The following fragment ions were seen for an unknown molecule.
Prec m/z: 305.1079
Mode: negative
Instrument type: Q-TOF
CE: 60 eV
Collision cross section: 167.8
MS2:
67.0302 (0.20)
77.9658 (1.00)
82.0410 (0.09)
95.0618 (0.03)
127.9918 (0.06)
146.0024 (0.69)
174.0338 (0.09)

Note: [M-H]- assumed; M = 305.1079 + 1.0073 = 306.1152 Da.
42 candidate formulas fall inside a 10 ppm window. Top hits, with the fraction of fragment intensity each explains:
C14H18N4O2S +0.4 ppm, 100%
C12H20FN2O4P +2.3 ppm, 100%
C11H19FN4O3S -3.3 ppm, 100%
C12H23N2O3PS -5.0 ppm, 100%
C13H23ClN2O2S -5.6 ppm, 100%
Coverage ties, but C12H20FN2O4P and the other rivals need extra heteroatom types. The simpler C14H18N4O2S is right (+0.4 ppm; RDBE 8).
Fragment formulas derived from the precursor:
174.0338 C5H8N3O2S-, loss of C9H9N
146.0024 C3H4N3O2S-, loss of C11H13N
127.9918 C3H2N3OS-, loss of C11H15NO
95.0618 C5H7N2-, loss of C9H10N2O2S
77.9658 NO2S-, loss of C14H17N3
67.0302 C3H3N2-, loss of C11H14N2O2S
Annotation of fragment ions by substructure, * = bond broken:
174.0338 *NS(=O)(=O)c1ccnn1CC
146.0024 *NS(=O)(=O)c1ccnn1*
95.0618 *c1ccnn1CC
77.9658 *NS(*)(=O)=O
Note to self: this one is N(C1Cc2ccccc2C1N)S(=O)(=O)c1ccnn1CC, C14H18N4O2S.
